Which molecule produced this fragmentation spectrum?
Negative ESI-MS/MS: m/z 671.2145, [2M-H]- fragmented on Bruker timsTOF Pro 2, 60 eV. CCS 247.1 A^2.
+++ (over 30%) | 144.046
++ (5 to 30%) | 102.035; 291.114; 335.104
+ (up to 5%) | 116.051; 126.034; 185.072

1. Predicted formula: C19H16N2O4
2. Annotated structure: CC(NC(=O)c1cccc(C(=O)O)c1)c1ncc(-c2ccccc2)o1
